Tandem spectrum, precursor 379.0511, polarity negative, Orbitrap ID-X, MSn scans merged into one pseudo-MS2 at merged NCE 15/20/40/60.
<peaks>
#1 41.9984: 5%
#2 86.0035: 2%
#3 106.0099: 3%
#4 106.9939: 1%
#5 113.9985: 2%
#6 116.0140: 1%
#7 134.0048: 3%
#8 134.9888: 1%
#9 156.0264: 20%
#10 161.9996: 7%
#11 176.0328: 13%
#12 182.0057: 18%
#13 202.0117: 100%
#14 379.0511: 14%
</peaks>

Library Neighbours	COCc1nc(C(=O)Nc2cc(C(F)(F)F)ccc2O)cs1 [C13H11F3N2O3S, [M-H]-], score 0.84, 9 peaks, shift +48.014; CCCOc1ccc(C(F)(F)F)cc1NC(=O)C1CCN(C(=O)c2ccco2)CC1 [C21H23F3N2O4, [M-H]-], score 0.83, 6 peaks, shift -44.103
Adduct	[M-H]-
Neutral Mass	380.0596
Candidate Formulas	C9H21ClN4O6S2 (-1.9 ppm), C15H10F6N2O3 (-3.1 ppm), C16H17N2O5PS (-3.2 ppm), C17H16O8S (+4.7 ppm), C24H13O3P (-4.9 ppm); 95 CHNOPSFCl formulas within 5 ppm
Formula	C15H10F6N2O3
Diagnostic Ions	41.9984 = cyanate
Smiles	O=C(Nc1cc(C(F)(F)F)ccc1O)Nc1cc(C(F)(F)F)ccc1O
